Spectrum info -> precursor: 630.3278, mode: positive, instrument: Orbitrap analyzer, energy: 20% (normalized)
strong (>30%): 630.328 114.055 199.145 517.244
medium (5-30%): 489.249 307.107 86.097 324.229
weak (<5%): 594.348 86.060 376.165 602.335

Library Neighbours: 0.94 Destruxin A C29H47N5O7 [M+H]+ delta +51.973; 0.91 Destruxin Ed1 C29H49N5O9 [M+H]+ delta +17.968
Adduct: [M+H]+
Formula: C29H48ClN5O8
Neutral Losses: CO (carbon monoxide) to 602.335, ClH (hydrogen chloride) to 594.348
Rdbe: 8
Class: Peptidomimetics / Depsipeptides
Smiles: C1(=O)C(CC(O)CCl)OC(=O)CCNC(=O)C(C)N(C)C(=O)C(C(C)C)N(C)C(=O)C(C(C)CC)NC(=O)C2CCCN12
Name: Destruxin chl
Reported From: Metarhizium anisopliae
